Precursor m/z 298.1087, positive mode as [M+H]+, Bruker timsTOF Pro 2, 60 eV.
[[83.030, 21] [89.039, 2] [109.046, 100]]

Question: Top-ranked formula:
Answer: C14H16FNO5
Question: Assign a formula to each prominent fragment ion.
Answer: 109.046 C7H6F+
Question: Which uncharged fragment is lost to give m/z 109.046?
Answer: C7H11NO5
Question: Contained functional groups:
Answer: carboxylic acid; amide; benzene ring; aryl fluoride
Question: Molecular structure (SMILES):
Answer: O=C(O)CN(Cc1ccc(F)cc1)C(=O)C1COCCO1
